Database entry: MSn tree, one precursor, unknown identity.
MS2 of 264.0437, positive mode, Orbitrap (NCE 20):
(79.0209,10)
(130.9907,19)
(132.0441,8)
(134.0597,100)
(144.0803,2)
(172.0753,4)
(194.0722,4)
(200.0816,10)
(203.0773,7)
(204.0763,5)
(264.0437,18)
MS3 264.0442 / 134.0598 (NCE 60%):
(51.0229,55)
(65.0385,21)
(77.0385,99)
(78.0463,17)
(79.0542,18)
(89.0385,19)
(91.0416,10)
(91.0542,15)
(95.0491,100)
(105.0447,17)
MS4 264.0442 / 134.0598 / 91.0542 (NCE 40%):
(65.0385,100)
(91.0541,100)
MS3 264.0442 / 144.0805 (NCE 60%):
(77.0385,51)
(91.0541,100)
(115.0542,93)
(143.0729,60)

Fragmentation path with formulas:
C11H10N3O3S+, minus C3H2N2O2S gives C8H8NO+, minus CHNO gives C7H7+
{"adduct": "[M+H-H2O]+", "formula": "C11H11N3O4S", "name": "2-(N-methyl-1H-pyrazole-4-sulfonamido)benzoic acid", "smiles": "CN(c1ccccc1C(=O)O)S(=O)(=O)c1cn[nH]c1"}
